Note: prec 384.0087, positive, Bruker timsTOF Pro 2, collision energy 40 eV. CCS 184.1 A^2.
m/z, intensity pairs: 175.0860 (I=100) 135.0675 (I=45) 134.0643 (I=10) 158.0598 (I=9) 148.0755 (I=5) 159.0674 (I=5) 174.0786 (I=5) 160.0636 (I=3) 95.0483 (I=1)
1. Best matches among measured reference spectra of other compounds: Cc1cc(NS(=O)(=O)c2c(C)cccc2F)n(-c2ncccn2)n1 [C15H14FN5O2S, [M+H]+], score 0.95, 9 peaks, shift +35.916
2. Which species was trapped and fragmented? [M+H]+
3. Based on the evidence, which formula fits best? C14H11Cl2N5O2S
4. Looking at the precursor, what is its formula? C14H12Cl2N5O2S+
5. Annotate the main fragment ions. 174.0786 C8H8N5+, 159.0674 C8H7N4+
6. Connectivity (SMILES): c1c(Cl)cc(Cl)cc1S(=O)(=O)Nc1cc(C)nn1-c1ncccn1
